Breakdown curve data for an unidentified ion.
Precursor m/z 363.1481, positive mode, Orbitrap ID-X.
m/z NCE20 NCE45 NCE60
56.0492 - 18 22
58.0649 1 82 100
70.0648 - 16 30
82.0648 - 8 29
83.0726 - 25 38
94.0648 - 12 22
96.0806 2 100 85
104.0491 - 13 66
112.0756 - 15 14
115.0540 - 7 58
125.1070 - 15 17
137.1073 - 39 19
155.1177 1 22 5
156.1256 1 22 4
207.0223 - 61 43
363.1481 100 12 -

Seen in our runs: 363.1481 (C17H23N4O3S+) tops the low-energy scan, 58.0649 (C3H8N+) tops the high-energy scan.
1. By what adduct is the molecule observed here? [M+H]+
2. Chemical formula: C17H22N4O3S
3. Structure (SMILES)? C12CCN(C)CC1N(S(=O)(=O)c1cnn(-c3ccccc3)c1)CCO2
